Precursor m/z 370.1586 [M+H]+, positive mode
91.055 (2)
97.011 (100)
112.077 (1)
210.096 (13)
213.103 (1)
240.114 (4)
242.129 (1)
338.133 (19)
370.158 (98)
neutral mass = 369.1511
formula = C20H23N3O2S
precursor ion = C20H24N3O2S+
fragments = 338.133 C19H20N3OS+; 210.096 C11H16NOS+; 97.011 C5H5S+
groups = methoxy, tertiary amine, benzene ring, piperidine, thiophene
smiles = COC1(c2nc(Cc3ccccc3)no2)CCN(Cc2ccsc2)CC1
instrument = Bruker timsTOF Pro 2
collision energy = stepped 20/40/60 eV
ccs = 184.6
